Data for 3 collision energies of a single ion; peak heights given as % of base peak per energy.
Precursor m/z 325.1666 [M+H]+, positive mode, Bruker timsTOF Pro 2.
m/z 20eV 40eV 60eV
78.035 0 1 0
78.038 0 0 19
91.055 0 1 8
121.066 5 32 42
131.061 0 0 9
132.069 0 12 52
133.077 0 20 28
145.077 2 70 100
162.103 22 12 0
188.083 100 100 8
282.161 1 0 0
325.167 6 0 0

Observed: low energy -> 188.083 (C10H10N3O+) base peak; high energy -> 145.077 (C9H9N2+) base peak.
- Exercise: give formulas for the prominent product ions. 188.083 C10H10N3O+, 162.103 C9H12N3+, 145.077 C9H9N2+, 133.077 C8H9N2+, 132.069 C8H8N2+, 121.066 C8H9O+
- What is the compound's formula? C18H20N4O2
- Molecule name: 3-(2-{imidazo[1,2-a]pyridin-2-yl}ethyl)-1-[(4-methoxyphenyl)methyl]urea
- Structure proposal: c1cccn2cc(CCNC(=O)NCc3ccc(OC)cc3)nc12
